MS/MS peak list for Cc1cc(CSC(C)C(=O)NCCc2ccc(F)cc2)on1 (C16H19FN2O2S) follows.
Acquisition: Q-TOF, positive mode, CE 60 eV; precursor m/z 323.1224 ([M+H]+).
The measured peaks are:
103.055 100 C8H7+
96.045 96 C5H6NO+
123.061 61 C8H8F+
77.039 23 C6H5+
82.066 9 C5H8N+
128.017 7
121.045 4 C8H6F+
122.053 3 C8H7F+
87.027 3 C4H7S+
109.045 3 C7H6F+
100.022 3 C4H6NS+
102.046 3 C8H6+
84.045 2 C4H6NO+
68.050 2 C4H6N+
